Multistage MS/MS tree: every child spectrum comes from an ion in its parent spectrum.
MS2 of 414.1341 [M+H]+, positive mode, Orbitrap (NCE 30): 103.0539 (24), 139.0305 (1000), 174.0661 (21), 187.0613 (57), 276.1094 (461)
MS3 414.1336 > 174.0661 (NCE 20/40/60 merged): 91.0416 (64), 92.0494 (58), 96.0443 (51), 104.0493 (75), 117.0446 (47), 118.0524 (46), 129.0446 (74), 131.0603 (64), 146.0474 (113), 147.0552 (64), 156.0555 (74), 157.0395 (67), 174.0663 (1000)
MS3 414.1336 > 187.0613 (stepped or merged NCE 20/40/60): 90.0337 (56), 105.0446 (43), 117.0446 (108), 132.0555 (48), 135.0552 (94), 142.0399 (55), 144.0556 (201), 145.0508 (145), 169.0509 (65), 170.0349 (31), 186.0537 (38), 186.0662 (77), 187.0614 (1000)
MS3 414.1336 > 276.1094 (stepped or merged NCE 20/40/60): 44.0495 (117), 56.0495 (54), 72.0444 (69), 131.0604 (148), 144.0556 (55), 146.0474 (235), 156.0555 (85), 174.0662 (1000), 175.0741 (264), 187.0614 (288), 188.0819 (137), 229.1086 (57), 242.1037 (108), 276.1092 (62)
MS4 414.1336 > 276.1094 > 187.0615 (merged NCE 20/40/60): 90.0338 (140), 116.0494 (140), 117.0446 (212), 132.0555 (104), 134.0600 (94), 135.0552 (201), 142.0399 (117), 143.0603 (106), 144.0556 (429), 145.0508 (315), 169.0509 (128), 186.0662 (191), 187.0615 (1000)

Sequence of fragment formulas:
C20H21ClN5O3+ -(C11H13ClN2O2)-> C9H8N3O+
C20H21ClN5O3+ -(C11H14ClNO2)-> C9H7N4O+
C20H21ClN5O3+ -(C8H7Cl)-> C12H14N5O3+ -(C3H7NO2)-> C9H7N4O+
Q: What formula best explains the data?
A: C20H20ClN5O3
Q: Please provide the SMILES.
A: c1(N2CCN(C(C)c3ccccc3Cl)CC2)cc2nc[nH]c(=O)c2cc1[N+](=O)[O-]
